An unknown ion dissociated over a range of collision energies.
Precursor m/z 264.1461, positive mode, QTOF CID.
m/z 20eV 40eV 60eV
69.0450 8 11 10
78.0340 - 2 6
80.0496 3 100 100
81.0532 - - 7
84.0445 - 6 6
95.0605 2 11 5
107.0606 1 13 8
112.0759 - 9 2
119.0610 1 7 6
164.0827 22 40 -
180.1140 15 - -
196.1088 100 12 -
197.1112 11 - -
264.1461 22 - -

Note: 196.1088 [C9H14N3O2+] is the top peak at low CE, replaced by 80.0496 [C5H6N+] once the energy is high.
In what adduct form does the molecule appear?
[M+H]+
Which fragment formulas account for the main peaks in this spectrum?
196.1088 C9H14N3O2+, 180.1140 C9H14N3O+, 164.0827 C8H10N3O+, 107.0606 C6H7N2+, 95.0605 C5H7N2+, 80.0496 C5H6N+, 69.0450 C3H5N2+
Which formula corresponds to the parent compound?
C12H17N5O2
Suggested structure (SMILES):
COC1CC(c2ncc[nH]2)N(Cc2nc(C)no2)C1
